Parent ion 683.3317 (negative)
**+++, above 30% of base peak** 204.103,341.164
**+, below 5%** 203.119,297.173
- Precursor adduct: [2M-H]-
- Which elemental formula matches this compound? C18H22N4O3
- MS2 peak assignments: 341.164 C18H21N4O3-, 204.103 C12H14NO2-
- Calculate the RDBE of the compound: 10
- Report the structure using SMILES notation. Cc1n[nH]cc1CNC(=O)N1CCC(c2ccccc2C(=O)O)CC1
- MS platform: Bruker timsTOF Pro 2
- CE: 40 eV
- Collision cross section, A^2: 249.8
